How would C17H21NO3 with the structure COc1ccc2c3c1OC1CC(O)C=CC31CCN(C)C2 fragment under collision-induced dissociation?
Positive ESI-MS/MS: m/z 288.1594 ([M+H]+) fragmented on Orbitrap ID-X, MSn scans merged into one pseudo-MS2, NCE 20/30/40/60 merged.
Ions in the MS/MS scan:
155.0490   19 [C11H7O+] / 165.0699   26 [C13H9+] / 183.0440   28 [C12H7O2+] / 198.0674   52 [C13H10O2+] / 209.0961   47 [C15H13O+] / 213.0910   100 [C14H13O2+] / 270.1489   25 [C17H20NO2+] / 288.1593   68 [C17H22NO3+]
